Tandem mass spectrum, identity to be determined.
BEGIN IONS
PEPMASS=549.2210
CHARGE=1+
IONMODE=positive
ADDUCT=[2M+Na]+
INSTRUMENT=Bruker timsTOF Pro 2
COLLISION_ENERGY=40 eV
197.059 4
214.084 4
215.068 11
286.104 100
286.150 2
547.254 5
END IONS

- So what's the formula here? C14H17NO4
- Connectivity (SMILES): COc1ccccc1C1CC1C(=O)NC(C)C(=O)O
